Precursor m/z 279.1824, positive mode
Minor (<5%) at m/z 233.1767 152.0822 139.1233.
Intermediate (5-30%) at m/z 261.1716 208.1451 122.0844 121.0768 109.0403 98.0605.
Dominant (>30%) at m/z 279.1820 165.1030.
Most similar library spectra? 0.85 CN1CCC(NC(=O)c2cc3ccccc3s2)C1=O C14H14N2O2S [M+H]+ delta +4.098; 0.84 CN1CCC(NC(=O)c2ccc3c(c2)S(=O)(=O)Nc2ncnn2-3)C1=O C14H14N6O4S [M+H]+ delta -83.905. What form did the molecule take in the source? [M+H]+. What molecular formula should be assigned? C14H22N4O2. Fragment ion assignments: 261.1716 C14H21N4O+; 208.1451 C11H18N3O+; 165.1030 C9H13N2O+. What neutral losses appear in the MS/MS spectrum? H2O (water) to 261.1716. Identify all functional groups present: amide; lactam; pyrazole. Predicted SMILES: C(=O)(NC1CCN(C)C1=O)c1cc(C(C)(C)C)nn1C. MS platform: Bruker timsTOF Pro 2. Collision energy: 20/40/60 eV combined. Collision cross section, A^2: 173.2.
